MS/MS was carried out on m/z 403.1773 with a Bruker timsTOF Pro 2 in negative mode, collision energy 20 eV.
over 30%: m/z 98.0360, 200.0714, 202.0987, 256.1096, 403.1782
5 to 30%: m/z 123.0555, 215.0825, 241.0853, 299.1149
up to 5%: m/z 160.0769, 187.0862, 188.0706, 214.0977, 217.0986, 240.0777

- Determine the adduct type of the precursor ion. [M-H]-
- What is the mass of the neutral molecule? 404.1848
- State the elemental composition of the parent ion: C23H23N4O3-
- Determine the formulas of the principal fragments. 299.1149 C15H15N4O3-; 256.1096 C14H14N3O2-; 215.0825 C12H11N2O2-; 202.0987 C11H12N3O-; 160.0769 C10H10NO-; 123.0555 C6H7N2O-; 98.0360 C3H4N3O-
- Assign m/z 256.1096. C14H14N3O2-
- Which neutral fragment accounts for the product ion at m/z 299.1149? C8H8
- Candidate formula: C23H24N4O3
- What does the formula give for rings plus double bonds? 14
- Predicted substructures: amide, lactam, benzene ring
- So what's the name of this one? 2-[5-(1-benzyl-5-oxopyrrolidin-3-yl)-1,2,4-oxadiazol-3-yl]-N-(2-phenylethyl)acetamide
- Structure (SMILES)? O=C(Cc1noc(C2CC(=O)N(Cc3ccccc3)C2)n1)NCCc1ccccc1
